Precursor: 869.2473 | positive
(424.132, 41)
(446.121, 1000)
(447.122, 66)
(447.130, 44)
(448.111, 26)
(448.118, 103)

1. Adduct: [2M+Na]+
2. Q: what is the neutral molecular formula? C19H25N3O4S2
3. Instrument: Bruker timsTOF Pro 2
4. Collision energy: stepped 20/40/60 eV
